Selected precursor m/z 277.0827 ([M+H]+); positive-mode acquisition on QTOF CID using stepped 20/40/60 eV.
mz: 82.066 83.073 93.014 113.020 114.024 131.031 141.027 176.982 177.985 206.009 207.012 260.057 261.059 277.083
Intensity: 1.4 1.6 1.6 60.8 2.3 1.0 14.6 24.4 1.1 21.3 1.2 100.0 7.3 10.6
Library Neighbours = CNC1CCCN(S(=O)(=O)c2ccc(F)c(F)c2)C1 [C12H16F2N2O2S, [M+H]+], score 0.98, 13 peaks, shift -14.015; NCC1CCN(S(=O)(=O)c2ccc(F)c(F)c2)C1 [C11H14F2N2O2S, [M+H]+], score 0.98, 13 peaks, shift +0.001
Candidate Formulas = C10H13FN2O6 (-1.2 ppm), C11H14F2N2O2S (+3.7 ppm), C16H17ClS (+5.3 ppm), C8H18F2N2O2S2 (-8.5 ppm); 40 CHNOPSFCl formulas within 10 ppm
Formula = C11H14F2N2O2S
Fragments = 260.057 C11H12F2NO2S+; 206.009 C7H6F2NO2S+; 176.982 C6H3F2O2S+; 113.020 C6H3F2+
Smiles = NC1CCCN(S(=O)(=O)c2ccc(F)c(F)c2)C1
Name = 1-(3,4-difluorobenzenesulfonyl)piperidin-3-amine
